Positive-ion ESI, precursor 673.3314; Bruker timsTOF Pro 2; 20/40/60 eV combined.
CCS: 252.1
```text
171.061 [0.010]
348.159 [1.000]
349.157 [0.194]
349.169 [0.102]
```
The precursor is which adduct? [2M+Na]+. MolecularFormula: C18H20FN5. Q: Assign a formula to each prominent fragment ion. 348.159 C18H20FN5Na+. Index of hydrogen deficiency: 11. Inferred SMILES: CN(C)c1ccc(C2CCCN2Cc2cc(F)ccc2C#N)nn1.
